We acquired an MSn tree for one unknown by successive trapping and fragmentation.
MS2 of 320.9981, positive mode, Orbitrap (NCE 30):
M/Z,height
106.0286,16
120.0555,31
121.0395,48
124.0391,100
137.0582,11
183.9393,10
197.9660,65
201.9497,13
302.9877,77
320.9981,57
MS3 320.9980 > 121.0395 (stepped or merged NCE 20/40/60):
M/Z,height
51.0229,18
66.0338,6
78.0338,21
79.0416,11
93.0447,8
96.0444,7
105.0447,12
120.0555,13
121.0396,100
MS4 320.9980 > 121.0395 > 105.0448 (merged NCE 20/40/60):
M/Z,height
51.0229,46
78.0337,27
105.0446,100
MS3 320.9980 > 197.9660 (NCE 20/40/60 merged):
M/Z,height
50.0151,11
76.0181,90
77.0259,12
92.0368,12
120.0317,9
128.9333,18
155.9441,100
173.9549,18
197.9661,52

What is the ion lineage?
C12H10BrN4O2+ -(C6H5BrN2O)-> C6H5N2O+ -(O)-> C6H5N2+
C12H10BrN4O2+ -(C6H5NO2)-> C6H5BrN3+
adduct	[M+H]+
formula	C12H9BrN4O2
smiles	O=C(NNC(=O)c1cccnc1)c1cncc(Br)c1
